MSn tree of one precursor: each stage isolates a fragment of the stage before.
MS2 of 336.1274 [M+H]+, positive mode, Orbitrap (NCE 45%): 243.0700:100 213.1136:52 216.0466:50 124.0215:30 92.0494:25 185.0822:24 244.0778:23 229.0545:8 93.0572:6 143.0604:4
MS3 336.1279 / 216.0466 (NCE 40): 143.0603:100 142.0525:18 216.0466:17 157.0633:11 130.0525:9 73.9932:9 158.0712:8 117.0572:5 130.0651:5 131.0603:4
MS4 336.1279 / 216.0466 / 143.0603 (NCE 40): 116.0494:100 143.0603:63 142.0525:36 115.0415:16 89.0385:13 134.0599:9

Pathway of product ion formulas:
C18H18N5S+, minus C8H10N gives C10H8N4S+
Formula	C18H17N5S
Smiles	CCn1c(SCc2cccnc2)nnc1-c1c[nH]c2ccccc12
